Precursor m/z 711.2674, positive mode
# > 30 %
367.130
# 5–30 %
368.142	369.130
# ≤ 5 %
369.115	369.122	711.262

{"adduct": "[2M+Na]+", "neutral_mass": "344.1406", "formula": "C15H24N2O5S", "rdbe": "5", "instrument": "Bruker timsTOF Pro 2", "collision_energy": "20 eV", "ccs": "253.1"}
